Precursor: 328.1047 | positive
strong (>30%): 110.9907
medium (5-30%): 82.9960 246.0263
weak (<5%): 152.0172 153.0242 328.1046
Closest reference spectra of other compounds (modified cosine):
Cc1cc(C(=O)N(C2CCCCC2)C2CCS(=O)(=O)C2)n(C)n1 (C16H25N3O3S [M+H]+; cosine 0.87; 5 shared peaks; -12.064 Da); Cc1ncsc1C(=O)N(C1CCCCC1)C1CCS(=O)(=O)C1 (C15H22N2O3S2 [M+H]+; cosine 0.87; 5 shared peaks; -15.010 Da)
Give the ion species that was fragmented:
[M+H]+
Which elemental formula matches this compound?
C15H21NO3S2
Report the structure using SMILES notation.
O=C(c1ccsc1)N(C1CCCCC1)C1CCS(=O)(=O)C1
Instrument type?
Bruker timsTOF Pro 2
CE:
20/40/60 eV combined
